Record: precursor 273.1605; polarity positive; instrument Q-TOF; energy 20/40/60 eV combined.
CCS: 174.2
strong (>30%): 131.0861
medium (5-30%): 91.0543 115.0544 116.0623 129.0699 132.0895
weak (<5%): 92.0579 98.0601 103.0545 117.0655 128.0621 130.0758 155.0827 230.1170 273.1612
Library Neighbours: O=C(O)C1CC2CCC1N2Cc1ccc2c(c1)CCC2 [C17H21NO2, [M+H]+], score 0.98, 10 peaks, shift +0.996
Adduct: [M+H]+
Formula: C16H20N2O2
Diagnostic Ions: 91.0543 = benzyl/tropylium
Groups: amide; lactam; benzene ring
Smiles: CN1CC(C(=O)NCc2ccc3c(c2)CCC3)CC1=O
Name: N-[(2,3-dihydro-1H-inden-5-yl)methyl]-1-methyl-5-oxopyrrolidine-3-carboxamide
